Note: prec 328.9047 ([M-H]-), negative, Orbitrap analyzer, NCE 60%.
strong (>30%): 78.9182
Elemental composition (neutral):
C12H8BrClO2S
Write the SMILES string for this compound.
O=C(O)CSc1ccc(Br)c2cccc(Cl)c12
